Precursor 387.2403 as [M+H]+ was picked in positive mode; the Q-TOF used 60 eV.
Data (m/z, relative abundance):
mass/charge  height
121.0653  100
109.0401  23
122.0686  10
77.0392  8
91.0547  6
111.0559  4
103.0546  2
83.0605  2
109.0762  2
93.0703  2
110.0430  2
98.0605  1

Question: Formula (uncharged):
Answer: C21H30N4O3
Question: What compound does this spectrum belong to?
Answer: 2-methyl-2-(1-methyl-1H-pyrazol-4-yl)-N-[(2-methyl-4-propoxyphenyl)methyl]morpholine-4-carboxamide
Question: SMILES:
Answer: CCCOc1ccc(CNC(=O)N2CCOC(C)(c3cnn(C)c3)C2)c(C)c1
